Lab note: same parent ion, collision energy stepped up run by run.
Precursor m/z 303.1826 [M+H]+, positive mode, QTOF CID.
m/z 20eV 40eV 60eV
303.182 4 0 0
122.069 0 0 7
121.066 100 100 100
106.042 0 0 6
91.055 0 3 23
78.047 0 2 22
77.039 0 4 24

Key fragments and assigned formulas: 121.066 C8H9O+, 91.055 C7H7+, 78.047 C6H6+, 77.039 C6H5+
Top-ranked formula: C16H22N4O2
Proposed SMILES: COc1ccc(CN2CCCN(c3nnc(C)o3)CC2)cc1
